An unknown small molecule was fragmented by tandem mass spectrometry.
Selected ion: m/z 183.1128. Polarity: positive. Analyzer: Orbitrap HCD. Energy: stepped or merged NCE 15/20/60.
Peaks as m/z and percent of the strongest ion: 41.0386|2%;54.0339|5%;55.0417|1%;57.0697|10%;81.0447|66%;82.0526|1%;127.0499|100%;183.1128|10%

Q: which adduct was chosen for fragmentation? [M+H]+. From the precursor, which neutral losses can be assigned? C4H8 (butene) to 127.0499. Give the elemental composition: C9H14N2O2. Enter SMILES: CC(C)(C)n1cc(CC(=O)O)cn1.
